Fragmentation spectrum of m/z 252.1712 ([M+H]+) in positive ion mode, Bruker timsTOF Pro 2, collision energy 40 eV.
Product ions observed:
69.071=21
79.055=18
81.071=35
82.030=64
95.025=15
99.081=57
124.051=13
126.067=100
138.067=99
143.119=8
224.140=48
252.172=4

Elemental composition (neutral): C13H21N3O2. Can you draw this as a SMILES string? CCOc1cc(N(C)CC2CCOCC2)ncn1.
